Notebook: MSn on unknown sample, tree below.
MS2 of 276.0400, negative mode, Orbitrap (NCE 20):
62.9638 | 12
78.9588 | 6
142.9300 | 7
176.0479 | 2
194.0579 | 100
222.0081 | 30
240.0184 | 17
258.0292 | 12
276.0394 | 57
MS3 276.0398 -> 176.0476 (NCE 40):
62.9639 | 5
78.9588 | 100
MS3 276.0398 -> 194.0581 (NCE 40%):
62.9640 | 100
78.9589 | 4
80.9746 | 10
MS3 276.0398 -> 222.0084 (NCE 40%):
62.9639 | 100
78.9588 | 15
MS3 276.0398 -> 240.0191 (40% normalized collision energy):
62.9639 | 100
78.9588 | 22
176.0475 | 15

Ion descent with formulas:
C6H16NO7P2- -(H5O4P)-> C6H11NO3P-
C6H16NO7P2- -(H3O3P)-> C6H13NO4P-
C6H16NO7P2- -(H6O3)-> C6H10NO4P2-
C6H16NO7P2- -(H4O2)-> C6H12NO5P2-
What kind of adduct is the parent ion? [M-H]-
What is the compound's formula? C6H17NO7P2
Deduced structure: NCCCCCC(O)(P(=O)(O)O)P(=O)(O)O
Structure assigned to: Neridronic acid
